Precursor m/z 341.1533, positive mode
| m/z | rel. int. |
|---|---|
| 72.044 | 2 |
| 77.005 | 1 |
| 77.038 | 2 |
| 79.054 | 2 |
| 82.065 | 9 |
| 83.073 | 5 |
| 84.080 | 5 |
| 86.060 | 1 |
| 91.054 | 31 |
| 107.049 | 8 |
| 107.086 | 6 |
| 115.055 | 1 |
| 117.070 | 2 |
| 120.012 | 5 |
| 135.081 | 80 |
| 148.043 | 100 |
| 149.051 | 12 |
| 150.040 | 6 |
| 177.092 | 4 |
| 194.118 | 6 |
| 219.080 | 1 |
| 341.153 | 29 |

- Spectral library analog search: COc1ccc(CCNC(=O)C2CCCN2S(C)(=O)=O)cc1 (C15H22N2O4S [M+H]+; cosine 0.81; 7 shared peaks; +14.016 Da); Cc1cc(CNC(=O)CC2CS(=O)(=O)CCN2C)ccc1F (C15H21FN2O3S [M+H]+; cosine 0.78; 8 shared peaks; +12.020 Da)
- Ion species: [M+H]+
- Which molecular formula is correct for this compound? C16H24N2O4S
- Composition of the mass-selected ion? C16H25N2O4S+
- Which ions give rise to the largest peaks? 149.051 C5H11NO2S+, 148.043 C5H10NO2S+, 135.081 C9H11O+, 91.054 C7H7+, 82.065 C5H8N+
- Any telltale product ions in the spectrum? 91.054 = benzyl/tropylium
- Candidate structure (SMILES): CCOc1ccccc1CNC(=O)CC1CS(=O)(=O)CCN1C
- Name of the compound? N-[(2-ethoxyphenyl)methyl]-2-(4-methyl-1,1-dioxo-1lambda6-thiomorpholin-3-yl)acetamide
- Instrument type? Bruker timsTOF Pro 2
- Energy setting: 20/40/60 eV combined
- CCS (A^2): 183.1
